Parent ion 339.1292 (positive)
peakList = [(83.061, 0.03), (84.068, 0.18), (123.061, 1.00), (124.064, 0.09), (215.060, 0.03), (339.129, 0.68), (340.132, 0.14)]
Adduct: [M+H]+
Candidate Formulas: C15H19FN4O2S (+1.9 ppm), C13H21F2N2O4P (+3.6 ppm), C18H24ClO2P (+5.0 ppm), C7H18ClF3N8O2 (+7.7 ppm), C9H20Cl2N10 (-8.9 ppm); 73 CHNOPSFCl formulas within 10 ppm
Formula: C15H19FN4O2S
Fragments: 123.061 C8H8F+; 84.068 C4H8N2+
Smiles: Cc1cc(CN2CCN(S(=O)(=O)c3cc[nH]n3)CC2)ccc1F
Instrument: Bruker timsTOF Pro 2
Collision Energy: 20 eV
Ccs: 176.1
